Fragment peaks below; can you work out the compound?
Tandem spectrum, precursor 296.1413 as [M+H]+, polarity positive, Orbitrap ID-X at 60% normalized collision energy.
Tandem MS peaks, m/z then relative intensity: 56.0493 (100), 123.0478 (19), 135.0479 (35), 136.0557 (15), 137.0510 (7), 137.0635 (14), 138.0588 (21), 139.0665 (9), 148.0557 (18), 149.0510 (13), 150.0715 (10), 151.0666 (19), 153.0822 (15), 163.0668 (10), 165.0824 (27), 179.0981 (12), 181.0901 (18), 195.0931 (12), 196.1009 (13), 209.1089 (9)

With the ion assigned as [M+H]+, the free molecule has mass 296.1413 - 1.0073 = 295.1340.
Considering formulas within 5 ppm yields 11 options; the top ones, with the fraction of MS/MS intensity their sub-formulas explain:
C15H22NO3P +1.0 ppm, 65%
C14H18FN3O3 +2.7 ppm, 100%
C14H21N3O2S -4.8 ppm, 87%
Peak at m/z 181.0901: consistent with C10H12FNO+ from C14H18FN3O3, impossible for C14H21N3O2S.
The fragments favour C14H18FN3O3 (+2.7 ppm; RDBE 7).
Peak-by-peak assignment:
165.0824 C9H10FN2+, loss of C5H9NO3
138.0588 C7H7FN2+, loss of C7H12NO3
135.0479 C8H6FN+, loss of C6H13N2O3
123.0478 C7H6FN+, loss of C7H13N2O3
56.0493 C3H6N+, loss of C11H13FN2O3
ID: NCC1CN(c2ccc(N3CCOCC3)c(F)c2)C(=O)O1  FORMULA: C14H18FN3O3
